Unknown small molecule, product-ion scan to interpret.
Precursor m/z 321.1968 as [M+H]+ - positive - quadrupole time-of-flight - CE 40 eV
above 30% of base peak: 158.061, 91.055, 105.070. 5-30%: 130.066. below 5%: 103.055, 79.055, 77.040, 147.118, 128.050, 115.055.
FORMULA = C21H24N2O
SMILES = CC(C)(C)C(NCc1cc2ccccc2[nH]c1=O)c1ccccc1
